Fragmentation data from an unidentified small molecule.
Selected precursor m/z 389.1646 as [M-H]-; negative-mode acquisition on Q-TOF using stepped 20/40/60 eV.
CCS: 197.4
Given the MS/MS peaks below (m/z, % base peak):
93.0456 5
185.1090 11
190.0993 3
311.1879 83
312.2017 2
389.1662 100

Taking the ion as [M-H]-, the neutral mass is 389.1646 + 1.0073 = 390.1719 Da.
Of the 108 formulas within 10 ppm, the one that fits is C19H26N4O3S (-1.8 ppm, RDBE 9).
Identify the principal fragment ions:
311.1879 C18H23N4O-, loss of CH2O2S
190.0993 C10H12N3O-, loss of C9H13NO2S
185.1090 C12H13N2-, loss of C7H12N2O3S
93.0456 C5H5N2-, loss of C14H20N2O3S
Annotation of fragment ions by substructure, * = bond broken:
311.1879 *N1CCCC1CNC(=O)c1cnn(Cc2ccccc2)c1CC
185.1090 *c1cnn(Cc2ccccc2)c1CC
93.0456 *c1cnn(*)c1CC
Compound: CCc1c(C(=O)NCC2CCCN2S(C)(=O)=O)cnn1Cc1ccccc1; Formula: C19H26N4O3S
